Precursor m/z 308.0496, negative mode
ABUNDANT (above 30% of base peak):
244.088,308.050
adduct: [M-H]-
formula: C16H11N3O2S
precursor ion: C16H10N3O2S-
name: N-(3-cyanopyridin-2-yl)naphthalene-1-sulfonamide
smiles: N#Cc1cccnc1NS(=O)(=O)c1cccc2ccccc12
instrument: Bruker timsTOF Pro 2
collision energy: 20 eV
ccs: 166.4
